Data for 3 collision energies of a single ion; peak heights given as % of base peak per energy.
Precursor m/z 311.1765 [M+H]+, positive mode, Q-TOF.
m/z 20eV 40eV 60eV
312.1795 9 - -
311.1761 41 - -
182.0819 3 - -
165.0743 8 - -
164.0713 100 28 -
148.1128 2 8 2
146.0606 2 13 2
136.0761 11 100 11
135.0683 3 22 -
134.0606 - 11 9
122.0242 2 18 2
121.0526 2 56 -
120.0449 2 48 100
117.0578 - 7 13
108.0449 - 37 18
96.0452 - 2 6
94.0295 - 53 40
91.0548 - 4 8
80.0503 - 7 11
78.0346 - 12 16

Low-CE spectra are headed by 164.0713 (C9H10NO2+); high-CE spectra are headed by 120.0449 (C7H6NO+).
Formula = C19H22N2O2
Smiles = CCCOc1cccnc1C(=O)N1CCc2cc(C)c(C)cc21
Name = 5,6-dimethyl-1-(3-propoxypyridine-2-carbonyl)-2,3-dihydro-1H-indole
